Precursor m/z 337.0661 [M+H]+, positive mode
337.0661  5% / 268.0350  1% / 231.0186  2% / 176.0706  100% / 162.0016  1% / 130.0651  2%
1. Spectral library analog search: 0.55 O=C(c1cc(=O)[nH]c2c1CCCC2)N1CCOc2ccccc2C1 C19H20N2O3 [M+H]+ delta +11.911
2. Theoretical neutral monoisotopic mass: 336.0580
3. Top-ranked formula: C15H13FN2O4S
4. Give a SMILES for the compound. O=C(O)C1Cc2ccccc2CN1S(=O)(=O)c1cncc(F)c1
5. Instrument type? Orbitrap ID-X
6. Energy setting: NCE 20
